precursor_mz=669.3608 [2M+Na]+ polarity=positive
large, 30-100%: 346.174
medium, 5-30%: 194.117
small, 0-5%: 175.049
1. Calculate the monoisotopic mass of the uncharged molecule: 323.1845
2. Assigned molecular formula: C16H25N3O4
3. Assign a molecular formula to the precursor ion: C32H50N6NaO8+
4. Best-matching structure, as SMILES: CC(C)c1cc(NC(=O)NC(C)C2CC(C(=O)O)C2(C)C)no1
5. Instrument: Bruker timsTOF Pro 2
6. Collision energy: 40 eV
7. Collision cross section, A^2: 269.3
